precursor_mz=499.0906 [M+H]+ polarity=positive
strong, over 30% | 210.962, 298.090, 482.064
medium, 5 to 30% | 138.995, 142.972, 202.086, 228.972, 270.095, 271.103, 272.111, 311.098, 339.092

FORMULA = C25H23ClN2O3S2
PRECURSOR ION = C25H24ClN2O3S2+
SMILES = C1(=O)NC(c2ccc(N3CCOCC3)cc2)(c2ccsc2)CC(=O)C1Sc1ccccc1Cl
INSTRUMENT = Orbitrap ID-X
COLLISION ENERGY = 30% (normalized)
